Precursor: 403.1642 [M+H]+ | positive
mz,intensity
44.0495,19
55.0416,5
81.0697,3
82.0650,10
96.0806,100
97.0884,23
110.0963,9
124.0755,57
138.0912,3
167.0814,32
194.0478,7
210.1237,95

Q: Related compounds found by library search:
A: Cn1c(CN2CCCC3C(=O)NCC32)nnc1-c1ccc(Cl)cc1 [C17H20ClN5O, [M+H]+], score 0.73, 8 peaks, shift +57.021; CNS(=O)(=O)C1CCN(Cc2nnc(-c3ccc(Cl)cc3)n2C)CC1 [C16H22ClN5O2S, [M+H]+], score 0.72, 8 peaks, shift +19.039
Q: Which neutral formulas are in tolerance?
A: C10H24F5N6O3P (+0.4 ppm), C19H23ClN6O2 (-0.4 ppm), C16H32ClO7P (-1.2 ppm), C16H23F5N2O4 (-2.2 ppm), C27H24ClF (+4.6 ppm); 68 CHNOPSFCl formulas within 5 ppm
Q: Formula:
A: C19H23ClN6O2
Q: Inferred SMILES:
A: Cn1c(CN2CCC(C3(C)NC(=O)NC3=O)CC2)nnc1-c1ccc(Cl)cc1
Q: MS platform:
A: Orbitrap ID-X
Q: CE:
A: NCE 60
